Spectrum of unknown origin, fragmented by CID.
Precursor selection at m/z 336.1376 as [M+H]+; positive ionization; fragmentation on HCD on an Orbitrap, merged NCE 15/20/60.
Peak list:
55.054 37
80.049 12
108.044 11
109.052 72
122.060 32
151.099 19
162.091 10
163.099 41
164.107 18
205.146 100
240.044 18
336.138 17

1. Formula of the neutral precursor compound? C16H21N3O3S
2. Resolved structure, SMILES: CC(C)Oc1ccccc1NS(=O)(=O)c1ccnn1C1CCC1
